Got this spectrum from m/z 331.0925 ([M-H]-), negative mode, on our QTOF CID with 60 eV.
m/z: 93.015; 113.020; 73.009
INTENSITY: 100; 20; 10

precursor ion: C14H17F2N2O3S-
formula: C14H18F2N2O3S
rdbe: 6
smiles: CC1CC(S(=O)(=O)NCCNC(=O)c2c(F)cccc2F)C1
